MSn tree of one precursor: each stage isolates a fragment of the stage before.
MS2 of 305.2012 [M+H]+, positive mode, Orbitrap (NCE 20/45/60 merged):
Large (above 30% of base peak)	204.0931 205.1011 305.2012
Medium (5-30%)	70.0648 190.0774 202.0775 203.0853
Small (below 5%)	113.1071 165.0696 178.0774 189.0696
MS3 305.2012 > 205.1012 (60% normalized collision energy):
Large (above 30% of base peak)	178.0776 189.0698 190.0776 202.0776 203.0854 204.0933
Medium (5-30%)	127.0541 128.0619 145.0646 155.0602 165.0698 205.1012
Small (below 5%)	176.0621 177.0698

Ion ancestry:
C21H25N2+ -(C5H12N2)-> C16H13+
From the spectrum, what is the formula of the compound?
C21H24N2
Can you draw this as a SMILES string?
N1(C)CCN(CC2c3ccccc3C=Cc3ccccc32)CC1
